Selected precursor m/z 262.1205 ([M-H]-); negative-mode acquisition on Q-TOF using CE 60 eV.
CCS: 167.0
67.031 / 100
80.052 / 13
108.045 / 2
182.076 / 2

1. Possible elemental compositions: C13H17N3O3 (+3.0 ppm), C11H19F2N3S (+3.8 ppm), C7H18N7O2P (+6.9 ppm), C8H17F4N3O2 (+7.9 ppm); 12 CHNOPSFCl formulas within 10 ppm
2. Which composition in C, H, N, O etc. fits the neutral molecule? C13H17N3O3
3. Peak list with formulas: 80.052 C5H6N-; 67.031 C3H3N2-
4. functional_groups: carboxylic acid; amide; piperidine; pyrazole
5. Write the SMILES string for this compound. O=C(O)C1CCN(C(=O)c2ccnn2C2CC2)CC1
